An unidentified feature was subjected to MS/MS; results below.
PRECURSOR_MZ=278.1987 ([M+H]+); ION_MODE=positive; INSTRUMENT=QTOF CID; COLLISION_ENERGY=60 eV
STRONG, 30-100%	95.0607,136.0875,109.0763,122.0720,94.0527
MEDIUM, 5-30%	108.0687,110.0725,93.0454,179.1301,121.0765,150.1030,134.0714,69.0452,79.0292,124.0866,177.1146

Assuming [M+H]+, what neutral mass results? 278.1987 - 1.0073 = 277.1914 Da.
7 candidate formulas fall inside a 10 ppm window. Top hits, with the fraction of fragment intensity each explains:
C11H24FN5O2 +0.1 ppm, 22%
C12H28N3O2P -1.8 ppm, 22%
C14H23N5O +4.2 ppm, 100%
C13H27NO5 +9.0 ppm, 4%
On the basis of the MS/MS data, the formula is C14H23N5O (+4.2 ppm; 6 rings and double bonds).
Fragment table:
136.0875 C7H10N3+, loss of C7H14N2O
122.0720 C6H8N3+, loss of C8H16N2O
110.0725 C5H8N3+, loss of C9H16N2O
109.0763 C6H9N2+, loss of C8H15N3O
108.0687 C6H8N2+, loss of C8H16N3O
95.0607 C5H7N2+, loss of C9H17N3O
94.0527 C5H6N2+, loss of C9H18N3O
With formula C14H23N5O, the structure that explains the spectrum is C1CN(C(=O)N(C)C(C)C)CCN1c1ccnc(C)n1.
